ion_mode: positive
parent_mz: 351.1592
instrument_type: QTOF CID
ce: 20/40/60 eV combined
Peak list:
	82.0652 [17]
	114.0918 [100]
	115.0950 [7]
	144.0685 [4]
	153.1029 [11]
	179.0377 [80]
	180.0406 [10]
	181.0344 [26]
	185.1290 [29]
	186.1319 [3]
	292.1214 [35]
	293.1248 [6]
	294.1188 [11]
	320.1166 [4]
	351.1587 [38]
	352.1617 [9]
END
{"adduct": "[M+H]+", "formula": "C17H23ClN4O2", "smiles": "CNC(=O)C1(COC)CCCN1Cc1nc2ccc(Cl)cc2n1C"}
